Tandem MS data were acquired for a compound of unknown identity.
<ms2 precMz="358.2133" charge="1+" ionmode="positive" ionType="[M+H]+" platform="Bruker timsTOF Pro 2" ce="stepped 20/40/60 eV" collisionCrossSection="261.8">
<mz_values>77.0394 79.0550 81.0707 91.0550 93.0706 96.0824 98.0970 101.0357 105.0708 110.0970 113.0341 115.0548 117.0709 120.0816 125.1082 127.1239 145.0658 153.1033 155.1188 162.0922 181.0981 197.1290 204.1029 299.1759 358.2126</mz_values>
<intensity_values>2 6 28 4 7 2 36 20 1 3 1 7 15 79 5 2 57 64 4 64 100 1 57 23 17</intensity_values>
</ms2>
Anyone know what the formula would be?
C20H27N3O3
Annotation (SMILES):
CC(=O)NC(CC(=O)N1CC(=O)NC2CCCCC21)c1ccc(C)cc1
Name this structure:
N-[1-(4-methylphenyl)-3-oxo-3-(3-oxo-decahydroquinoxalin-1-yl)propyl]acetamide
